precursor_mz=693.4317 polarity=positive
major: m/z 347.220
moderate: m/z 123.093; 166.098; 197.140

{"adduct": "[2M+H]+", "formula": "C17H26N6O2", "precursor_ion": "C34H53N12O4+", "groups": "amide, pyrazole", "smiles": "Cc1n[nH]c(C2CCOC2CN(C)C(=O)Cc2c(C)nn(C)c2C)n1", "instrument": "Bruker timsTOF Pro 2", "collision_energy": "20/40/60 eV combined", "ccs": "266.1"}
